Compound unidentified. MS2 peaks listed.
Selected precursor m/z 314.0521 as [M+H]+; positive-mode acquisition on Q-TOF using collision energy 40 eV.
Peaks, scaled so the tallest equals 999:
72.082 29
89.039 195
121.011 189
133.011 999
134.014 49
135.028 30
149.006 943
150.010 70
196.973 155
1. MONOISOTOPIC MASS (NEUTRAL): 313.0442
2. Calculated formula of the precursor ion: C13H16NO4S2+
3. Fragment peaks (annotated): 196.973 C8H5O2S2+; 133.011 C8H5S+
4. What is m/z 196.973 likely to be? C8H5O2S2+
5. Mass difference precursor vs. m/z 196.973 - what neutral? C5H11NO2
6. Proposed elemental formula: C13H15NO4S2
7. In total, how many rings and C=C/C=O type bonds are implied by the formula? 7
8. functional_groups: carboxylic acid, sulfonamide, benzene ring, thiophene
9. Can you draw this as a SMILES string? CCCN(CC(=O)O)S(=O)(=O)c1csc2ccccc12
10. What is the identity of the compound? 2-(N-propyl-1-benzothiophene-3-sulfonamido)acetic acid
